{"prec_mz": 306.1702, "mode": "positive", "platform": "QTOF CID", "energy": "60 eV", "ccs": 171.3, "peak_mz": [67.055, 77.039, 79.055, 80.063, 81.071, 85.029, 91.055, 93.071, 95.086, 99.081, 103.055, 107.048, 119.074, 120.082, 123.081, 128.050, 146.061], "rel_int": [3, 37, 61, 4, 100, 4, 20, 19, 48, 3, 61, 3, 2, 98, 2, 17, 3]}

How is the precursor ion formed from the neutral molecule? [M+H]+. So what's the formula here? C17H23NO4. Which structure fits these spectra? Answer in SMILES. CC1CCC(CCC(=O)NC(Cc2ccccc2)C(=O)O)O1.
